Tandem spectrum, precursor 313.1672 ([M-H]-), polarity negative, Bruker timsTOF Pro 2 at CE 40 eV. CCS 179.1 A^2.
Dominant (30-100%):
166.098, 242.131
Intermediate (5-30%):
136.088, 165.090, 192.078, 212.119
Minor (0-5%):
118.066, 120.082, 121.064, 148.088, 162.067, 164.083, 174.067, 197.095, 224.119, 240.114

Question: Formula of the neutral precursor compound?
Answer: C17H22N4O2
Question: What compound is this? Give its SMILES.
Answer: CCN(C(=O)Cc1nnc(C2CCOCC2)[nH]1)c1ccccc1
